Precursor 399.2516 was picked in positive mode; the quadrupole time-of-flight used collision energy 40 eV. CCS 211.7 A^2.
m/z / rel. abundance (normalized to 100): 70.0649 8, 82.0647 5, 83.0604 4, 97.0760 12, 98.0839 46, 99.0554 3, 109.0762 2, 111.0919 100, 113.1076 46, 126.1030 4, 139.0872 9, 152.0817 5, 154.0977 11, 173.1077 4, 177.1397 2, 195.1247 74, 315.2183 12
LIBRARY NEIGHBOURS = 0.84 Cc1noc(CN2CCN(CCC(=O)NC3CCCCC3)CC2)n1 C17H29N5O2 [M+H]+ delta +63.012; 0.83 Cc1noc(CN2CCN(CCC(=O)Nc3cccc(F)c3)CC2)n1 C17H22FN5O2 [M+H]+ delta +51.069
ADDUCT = [M+H]+
FORMULA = C21H30N6O2
FRAGMENTS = 195.1247 C9H15N4O+, 113.1076 C6H13N2+, 111.0919 C6H11N2+, 98.0839 C5H10N2+, 97.0760 C5H9N2+
SMILES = Cc1cccc(N2CCN(C(=O)CN3CCN(Cc4nc(C)no4)CC3)CC2)c1
